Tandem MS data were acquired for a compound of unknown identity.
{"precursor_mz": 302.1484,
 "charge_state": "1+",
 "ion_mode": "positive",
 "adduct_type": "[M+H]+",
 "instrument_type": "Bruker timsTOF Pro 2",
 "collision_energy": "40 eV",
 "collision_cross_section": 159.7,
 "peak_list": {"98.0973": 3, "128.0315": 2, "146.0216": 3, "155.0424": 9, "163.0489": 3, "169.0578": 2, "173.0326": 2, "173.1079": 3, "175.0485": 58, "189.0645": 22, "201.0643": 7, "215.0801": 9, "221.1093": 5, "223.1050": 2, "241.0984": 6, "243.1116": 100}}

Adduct [M+H]+ -> M = 302.1484 - 1.0073 = 301.1411 Da
Neutral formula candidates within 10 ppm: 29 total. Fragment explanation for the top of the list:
C9H24FN5OS2 +1.6 ppm, 94%
C14H18F3N3O +3.1 ppm, 97%
C8H20FN5O6 +4.5 ppm, 93%
C11H19N5O5 +8.3 ppm, 93%
C9H21F2N5O2S +9.0 ppm, 91%
Of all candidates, C14H18F3N3O explains the product ions best (+3.1 ppm, RDBE 6).
Proposed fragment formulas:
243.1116 C12H14F3N2+, loss of C2H5NO
215.0801 C10H10F3N2+, loss of C4H9NO
201.0643 C9H8F3N2+, loss of C5H11NO
189.0645 C8H8F3N2+, loss of C6H11NO
175.0485 C7H6F3N2+, loss of C7H13NO
173.1079 C11H13N2+, loss of C3H6F3NO
163.0489 C6H6F3N2+, loss of C8H13NO
For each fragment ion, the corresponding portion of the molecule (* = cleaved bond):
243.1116 *CC1CCN(c2cccc(C(F)(F)F)n2)CC1
215.0801 *CCN(CC*)c1cccc(C(F)(F)F)n1
173.1079 *CC1CCN(c2cccc(*)n2)CC1
163.0489 *N(*)c1cccc(C(F)(F)F)n1
Note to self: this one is CC(=O)NCC1CCN(c2cccc(C(F)(F)F)n2)CC1, C14H18F3N3O.
